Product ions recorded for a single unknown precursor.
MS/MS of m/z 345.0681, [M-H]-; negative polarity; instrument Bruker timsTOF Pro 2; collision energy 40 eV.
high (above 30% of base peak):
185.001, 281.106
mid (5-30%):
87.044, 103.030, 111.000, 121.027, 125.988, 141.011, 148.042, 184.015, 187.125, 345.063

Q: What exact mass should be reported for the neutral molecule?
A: 346.0754
Q: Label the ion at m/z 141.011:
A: C7H6ClO-
Q: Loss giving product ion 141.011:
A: C7H12N2O3S
Q: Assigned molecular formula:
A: C14H19ClN2O4S
Q: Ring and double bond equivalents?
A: 6
Q: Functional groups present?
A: ester, methoxy, secondary amine, sulfonamide, benzene ring, piperidine, aryl chloride
Q: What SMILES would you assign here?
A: COC(=O)c1ccc(S(=O)(=O)NCC2CCCNC2)cc1Cl
